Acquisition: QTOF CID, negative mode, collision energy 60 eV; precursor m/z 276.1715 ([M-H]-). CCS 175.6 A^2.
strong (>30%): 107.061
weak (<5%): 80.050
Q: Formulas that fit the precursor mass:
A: C15H23N3O2 (-0.9 ppm), C10H24ClN7 (+2.2 ppm), C8H20FN9O (+4.7 ppm); 9 CHNOPSFCl formulas within 10 ppm
Q: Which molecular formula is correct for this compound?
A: C15H23N3O2
Q: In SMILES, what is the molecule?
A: Cc1ccc(NC(=O)NCC2CCOC2C(C)C)cn1
